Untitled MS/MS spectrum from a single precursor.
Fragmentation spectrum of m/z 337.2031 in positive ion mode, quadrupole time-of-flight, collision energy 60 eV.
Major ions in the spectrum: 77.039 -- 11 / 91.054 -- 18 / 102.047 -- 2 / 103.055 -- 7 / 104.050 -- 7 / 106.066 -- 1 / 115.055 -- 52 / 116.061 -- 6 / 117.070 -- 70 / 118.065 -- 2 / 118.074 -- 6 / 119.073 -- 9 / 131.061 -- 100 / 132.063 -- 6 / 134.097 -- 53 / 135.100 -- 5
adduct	[M+H]+
formula	C20H24N4O
smiles	CC(NC(=O)Cc1ccc2cn[nH]c2c1)C(c1ccccc1)N(C)C
